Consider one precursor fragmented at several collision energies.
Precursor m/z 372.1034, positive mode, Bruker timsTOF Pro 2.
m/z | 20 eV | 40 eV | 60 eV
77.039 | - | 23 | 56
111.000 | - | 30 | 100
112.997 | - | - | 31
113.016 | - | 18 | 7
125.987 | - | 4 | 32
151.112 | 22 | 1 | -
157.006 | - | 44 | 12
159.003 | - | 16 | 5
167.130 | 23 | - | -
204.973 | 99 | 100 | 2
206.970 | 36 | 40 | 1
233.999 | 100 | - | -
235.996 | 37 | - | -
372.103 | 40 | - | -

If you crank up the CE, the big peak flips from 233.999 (C8H9ClNO3S+) to 111.000 (C6H4Cl+).
{"adduct": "[M+H]+", "fragments": "233.999 C8H9ClNO3S+, 204.973 C7H6ClO3S+, 167.130 C10H17NO+, 151.112 C10H15O+, 113.016 C6H6Cl+, 111.000 C6H4Cl+, 77.039 C6H5+", "formula": "C17H22ClNO4S", "smiles": "COc1cc(Cl)ccc1S(=O)(=O)N1CC2(CCOCC2)C1C1CC1"}
